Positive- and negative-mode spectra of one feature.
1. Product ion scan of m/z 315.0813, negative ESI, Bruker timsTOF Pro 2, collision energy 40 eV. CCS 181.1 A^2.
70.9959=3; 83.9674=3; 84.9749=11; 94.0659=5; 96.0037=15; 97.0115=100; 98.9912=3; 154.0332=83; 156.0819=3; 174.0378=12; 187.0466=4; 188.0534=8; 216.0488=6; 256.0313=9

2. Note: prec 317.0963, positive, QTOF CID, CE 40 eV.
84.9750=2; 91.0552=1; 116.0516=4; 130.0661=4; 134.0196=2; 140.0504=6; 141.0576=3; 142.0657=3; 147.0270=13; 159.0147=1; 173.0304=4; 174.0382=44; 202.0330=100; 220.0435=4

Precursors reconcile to 316.0886 from 315.0813 as [M-H]-, 316.0890 from 317.0963 as [M+H]+.
{"formula": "C16H16N2O3S", "fragments": "from the [M-H]- precursor, 256.0313 C13H8N2O2S-; 216.0488 C12H10NOS-; 174.0378 C10H8NS-", "smiles": "Cc1ccccc1-c1nc(C(=O)N(CC(=O)O)C2CC2)cs1"}
